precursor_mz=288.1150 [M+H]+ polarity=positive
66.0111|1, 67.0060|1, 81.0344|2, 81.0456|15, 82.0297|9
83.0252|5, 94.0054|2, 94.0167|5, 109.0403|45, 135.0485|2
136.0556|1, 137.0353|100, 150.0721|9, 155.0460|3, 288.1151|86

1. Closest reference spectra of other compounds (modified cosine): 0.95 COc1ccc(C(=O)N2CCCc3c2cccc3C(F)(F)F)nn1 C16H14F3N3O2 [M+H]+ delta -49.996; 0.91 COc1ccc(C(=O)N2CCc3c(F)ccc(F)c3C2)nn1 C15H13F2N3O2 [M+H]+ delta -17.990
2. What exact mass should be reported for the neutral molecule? 287.1070
3. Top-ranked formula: C15H14FN3O2
4. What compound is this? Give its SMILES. COc1ccc(C(=O)N2CCCc3cc(F)ccc32)nn1
5. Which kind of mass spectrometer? Bruker timsTOF Pro 2
6. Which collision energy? stepped 20/40/60 eV
7. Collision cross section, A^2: 162.9
